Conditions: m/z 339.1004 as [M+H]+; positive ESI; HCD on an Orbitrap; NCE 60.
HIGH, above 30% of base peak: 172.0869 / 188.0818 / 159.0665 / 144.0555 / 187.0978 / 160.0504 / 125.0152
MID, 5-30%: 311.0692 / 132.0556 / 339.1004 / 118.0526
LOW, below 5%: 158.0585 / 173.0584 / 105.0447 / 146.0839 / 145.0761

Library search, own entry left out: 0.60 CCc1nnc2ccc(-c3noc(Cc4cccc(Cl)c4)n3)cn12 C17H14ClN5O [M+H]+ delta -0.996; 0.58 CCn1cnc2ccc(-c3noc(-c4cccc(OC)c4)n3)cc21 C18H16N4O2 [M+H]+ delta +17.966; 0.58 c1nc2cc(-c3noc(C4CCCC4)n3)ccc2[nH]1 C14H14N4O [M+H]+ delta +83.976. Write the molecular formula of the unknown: C18H15ClN4O. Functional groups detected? benzene ring, imidazole, aryl chloride. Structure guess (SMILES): CCn1cnc2ccc(-c3noc(Cc4ccc(Cl)cc4)n3)cc21. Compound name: 6-{5-[(4-CHLOROPHENYL)METHYL]-1,2,4-OXADIAZOL-3-YL}-1-ETHYL-1H-1,3-BENZODIAZOLE.
